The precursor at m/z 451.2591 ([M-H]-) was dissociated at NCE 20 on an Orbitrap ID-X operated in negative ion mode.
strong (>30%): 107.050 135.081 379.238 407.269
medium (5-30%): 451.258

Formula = C27H36N2O4
Fragments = 407.269 C26H35N2O2-; 379.238 C24H31N2O2-; 135.081 C9H11O-; 107.050 C7H7O-
Neutral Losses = CO2 (carbon dioxide) to 407.269
Class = Organoheterocyclic compounds > Piperidines > Phenylpiperidines
Smiles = CCOc1cc(CC(=O)NC(CC(C)C)c2ccccc2N2CCCCC2)ccc1C(=O)O
Name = Repaglinide
Reported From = Salvia regla
